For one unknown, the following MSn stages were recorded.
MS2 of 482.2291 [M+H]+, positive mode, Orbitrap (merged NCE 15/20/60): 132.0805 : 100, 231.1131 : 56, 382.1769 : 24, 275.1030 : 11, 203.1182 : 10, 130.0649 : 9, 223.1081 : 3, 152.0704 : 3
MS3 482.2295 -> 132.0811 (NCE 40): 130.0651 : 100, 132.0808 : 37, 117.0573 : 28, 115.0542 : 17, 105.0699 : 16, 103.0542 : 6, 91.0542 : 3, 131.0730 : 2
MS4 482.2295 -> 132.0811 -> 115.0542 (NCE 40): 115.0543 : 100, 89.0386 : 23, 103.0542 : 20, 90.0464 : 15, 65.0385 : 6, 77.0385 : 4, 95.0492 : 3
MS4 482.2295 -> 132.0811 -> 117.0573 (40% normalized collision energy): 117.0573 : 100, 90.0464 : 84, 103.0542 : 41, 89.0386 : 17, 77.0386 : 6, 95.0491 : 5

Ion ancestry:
C26H32N3O6+ -(C17H22N2O6)-> C9H10N+ -(H3N)-> C9H7+
C26H32N3O6+ -(C17H22N2O6)-> C9H10N+ -(CH3)-> C8H7N+
Which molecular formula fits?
C26H31N3O6
Likely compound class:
Carboxylic acids and derivatives / Amino acids, peptides, and analogues
Inferred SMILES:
CC(NC(=O)C1Cc2ccccc2CN1C(=O)OC(C)(C)C)C(=O)Nc1ccc2c(c1)OCCO2
